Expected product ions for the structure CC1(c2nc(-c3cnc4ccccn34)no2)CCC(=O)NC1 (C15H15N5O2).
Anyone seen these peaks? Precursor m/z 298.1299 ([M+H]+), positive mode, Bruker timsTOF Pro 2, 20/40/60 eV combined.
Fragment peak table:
strong (>30%): 298.132 [C15H16N5O2+] 159.067 [C8H7N4+] 144.056
medium (5-30%): 160.052 [C8H6N3O+] 118.053 [C7H6N2+] 78.035 [C5H4N+]
weak (<5%): 227.094 [C12H11N4O+] 112.076 [C6H10NO+] 105.045 [C6H5N2+]
